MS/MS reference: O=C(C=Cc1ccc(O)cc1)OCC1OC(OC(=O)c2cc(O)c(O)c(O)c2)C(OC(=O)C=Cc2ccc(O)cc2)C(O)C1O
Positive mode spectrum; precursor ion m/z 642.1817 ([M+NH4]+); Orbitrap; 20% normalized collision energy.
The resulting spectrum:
n;mass;Relative;annotation
1;147.0441;999;C9H7O2+
2;231.0656;323;C13H11O4+
3;153.0183;315;C7H5O4+
4;461.1077;295;C22H21O11+
5;443.0975;258;C22H19O10+
6;213.0398;120;C9H9O6+
7;255.0654;102;C15H11O4+
8;273.0761;72;C15H13O5+
